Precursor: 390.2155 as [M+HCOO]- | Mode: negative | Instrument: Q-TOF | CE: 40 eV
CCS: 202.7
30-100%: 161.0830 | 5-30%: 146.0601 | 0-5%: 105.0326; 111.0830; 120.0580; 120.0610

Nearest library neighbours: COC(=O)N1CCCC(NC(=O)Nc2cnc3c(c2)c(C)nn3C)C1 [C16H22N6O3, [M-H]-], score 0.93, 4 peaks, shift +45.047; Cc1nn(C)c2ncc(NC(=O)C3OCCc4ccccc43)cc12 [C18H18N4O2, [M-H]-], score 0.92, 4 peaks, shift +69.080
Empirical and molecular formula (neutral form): C18H27N5O2
SMILES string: Cc1nn(C)c2ncc(NC(=O)NCCOC3CCCCC3C)cc12
